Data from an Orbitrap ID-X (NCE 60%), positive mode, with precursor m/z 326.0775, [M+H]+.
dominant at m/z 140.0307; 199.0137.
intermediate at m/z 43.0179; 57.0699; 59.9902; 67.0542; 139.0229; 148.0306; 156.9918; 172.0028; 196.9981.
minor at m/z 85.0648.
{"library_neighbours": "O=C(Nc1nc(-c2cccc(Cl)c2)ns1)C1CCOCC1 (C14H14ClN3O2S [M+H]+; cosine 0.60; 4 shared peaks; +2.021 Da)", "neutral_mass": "325.0697", "formula": "C14H13F2N3O2S", "fragments": "199.0137 C8H5F2N2S+, 196.9981 C8H3F2N2S+, 67.0542 C5H7+", "diagnostic_ions": "57.0699 = butyl cation", "rdbe": "9", "smiles": "O=C(NCC1CCCO1)c1nnc(-c2c(F)cccc2F)s1"}
